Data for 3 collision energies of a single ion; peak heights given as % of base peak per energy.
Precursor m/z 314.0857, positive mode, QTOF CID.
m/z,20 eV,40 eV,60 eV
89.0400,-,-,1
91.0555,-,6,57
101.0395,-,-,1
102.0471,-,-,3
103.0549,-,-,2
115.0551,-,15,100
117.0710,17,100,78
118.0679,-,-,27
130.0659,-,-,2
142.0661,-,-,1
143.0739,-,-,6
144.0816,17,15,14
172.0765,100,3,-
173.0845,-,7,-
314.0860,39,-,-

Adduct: [M+H]+
Fragments: 172.0765 C11H10NO+, 144.0816 C10H10N+, 91.0555 C7H7+
Formula: C17H15NO3S
Smiles: Cc1ccc(-c2nc(CS(=O)(=O)c3ccccc3)co2)cc1
